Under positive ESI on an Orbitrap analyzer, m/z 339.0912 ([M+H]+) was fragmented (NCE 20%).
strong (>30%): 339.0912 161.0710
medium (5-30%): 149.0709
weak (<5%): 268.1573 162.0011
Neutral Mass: 338.0837
Candidate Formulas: C17H14N4O2S (+0.5 ppm), C10H20F2O8S (-2.3 ppm), C12H14F4N4OS (+4.4 ppm); 48 CHNOPSFCl formulas within 5 ppm
Formula: C17H14N4O2S
Smiles: Cn1nccc1-c1ccc(CNC(=O)c2ccc3ncsc3c2)o1
